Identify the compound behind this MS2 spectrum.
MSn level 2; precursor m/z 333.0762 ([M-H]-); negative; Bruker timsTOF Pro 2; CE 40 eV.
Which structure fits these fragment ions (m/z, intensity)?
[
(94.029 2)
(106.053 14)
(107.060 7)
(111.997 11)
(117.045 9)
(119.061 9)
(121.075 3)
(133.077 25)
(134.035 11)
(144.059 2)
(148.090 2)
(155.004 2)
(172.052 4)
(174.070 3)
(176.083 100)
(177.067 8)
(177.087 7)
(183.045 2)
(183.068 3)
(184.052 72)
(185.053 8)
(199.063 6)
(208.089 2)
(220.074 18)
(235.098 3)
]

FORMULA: C15H15ClN4O3
GROUPS: carboxylic acid, amide, pyridine, piperidine, pyrazole, aryl chloride
SMILES: O=C(O)c1cn[nH]c1C1CCCCN1C(=O)c1ccncc1Cl
